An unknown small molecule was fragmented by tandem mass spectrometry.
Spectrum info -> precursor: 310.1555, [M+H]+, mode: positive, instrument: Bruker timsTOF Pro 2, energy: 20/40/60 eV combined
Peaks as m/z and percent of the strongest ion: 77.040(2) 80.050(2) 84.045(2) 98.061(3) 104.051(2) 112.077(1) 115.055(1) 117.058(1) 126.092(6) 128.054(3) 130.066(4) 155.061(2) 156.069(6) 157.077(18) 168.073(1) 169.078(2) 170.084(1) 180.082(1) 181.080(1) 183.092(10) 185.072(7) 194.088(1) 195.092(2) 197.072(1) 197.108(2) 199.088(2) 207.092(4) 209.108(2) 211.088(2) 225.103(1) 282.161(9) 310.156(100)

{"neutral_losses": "CO (carbon monoxide) to 282.161", "formula": "C18H19N3O2", "groups": "amide; benzene ring", "smiles": "O=C(c1cnnc(-c2ccccc2)c1)N1CCCOCC12CC2"}
